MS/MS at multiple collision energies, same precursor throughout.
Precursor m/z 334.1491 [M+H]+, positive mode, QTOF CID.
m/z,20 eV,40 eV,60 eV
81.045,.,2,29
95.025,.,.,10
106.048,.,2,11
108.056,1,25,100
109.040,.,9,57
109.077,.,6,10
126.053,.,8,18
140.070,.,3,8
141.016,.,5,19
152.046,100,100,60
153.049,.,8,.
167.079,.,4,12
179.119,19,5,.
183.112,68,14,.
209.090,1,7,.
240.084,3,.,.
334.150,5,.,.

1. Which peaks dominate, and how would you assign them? 183.112 C7H14F3N2+; 167.079 C6H10F3N2+; 152.046 C6H6N3O2+; 126.053 C4H7F3N+; 106.048 C4H6F2N+; 81.045 C4H5N2+
2. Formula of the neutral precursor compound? C13H18F3N5O2
3. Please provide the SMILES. COc1nccc(NC(=O)N2CCN(CC(F)(F)F)C(C)C2)n1
